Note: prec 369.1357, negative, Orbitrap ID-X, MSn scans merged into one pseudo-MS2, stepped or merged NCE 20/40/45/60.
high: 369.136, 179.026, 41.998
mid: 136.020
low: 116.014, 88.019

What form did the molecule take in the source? [M-H]-
Enter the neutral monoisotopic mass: 370.1441
Which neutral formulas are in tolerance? C18H23FO7 (+0.5 ppm), C11H20F6N4O3 (-2.7 ppm), C19H19FN4O3 (-3.1 ppm), C17H18F4N4O (+3.5 ppm), C17H26F4S2 (+4.8 ppm); 47 CHNOPSFCl formulas within 5 ppm
Elemental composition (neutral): C19H19FN4O3
Key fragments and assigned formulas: 179.026 C8H4FN2O2-; 41.998 CNO-
Identify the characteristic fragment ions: 41.998 = cyanate
Resolved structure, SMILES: Cn1cccc1C(=O)N1CCC(n2c(=O)[nH]c3ccc(F)cc3c2=O)CC1
What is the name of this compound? 6-fluoro-3-(1-(1-methyl-1H-pyrrole-2-carbonyl)piperidin-4-yl)quinazoline-2,4(1H,3H)-dione
